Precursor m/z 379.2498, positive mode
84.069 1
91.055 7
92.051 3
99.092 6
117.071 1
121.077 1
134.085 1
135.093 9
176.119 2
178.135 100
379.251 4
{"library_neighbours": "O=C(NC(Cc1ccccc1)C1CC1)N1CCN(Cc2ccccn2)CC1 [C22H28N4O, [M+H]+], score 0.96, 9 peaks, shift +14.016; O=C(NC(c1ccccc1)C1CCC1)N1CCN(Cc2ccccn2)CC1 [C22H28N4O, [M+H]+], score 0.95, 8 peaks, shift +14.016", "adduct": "[M+H]+", "neutral_mass": "378.2420", "formula": "C23H30N4O", "precursor_ion": "C23H31N4O+", "fragments": "178.135 C10H16N3+, 135.093 C8H11N2+, 91.055 C7H7+", "rdbe": "11", "smiles": "O=C(NC(CC1CCC1)c1ccccc1)N1CCN(Cc2ccccn2)CC1", "name": "N-(2-cyclobutyl-1-phenylethyl)-4-[(pyridin-2-yl)methyl]piperazine-1-carboxamide", "instrument": "Bruker timsTOF Pro 2", "collision_energy": "stepped 20/40/60 eV", "ccs": "188.5"}
